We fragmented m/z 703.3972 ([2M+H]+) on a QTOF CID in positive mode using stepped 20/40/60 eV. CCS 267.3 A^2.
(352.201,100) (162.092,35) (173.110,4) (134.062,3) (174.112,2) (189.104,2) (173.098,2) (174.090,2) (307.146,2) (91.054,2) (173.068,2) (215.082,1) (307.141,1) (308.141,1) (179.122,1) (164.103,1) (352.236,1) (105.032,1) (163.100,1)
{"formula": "C21H25N3O2", "rdbe": "11", "smiles": "c1ccccc1C1NC(=O)CCC1NC(=O)c1ccc(CN(C)C)cc1"}
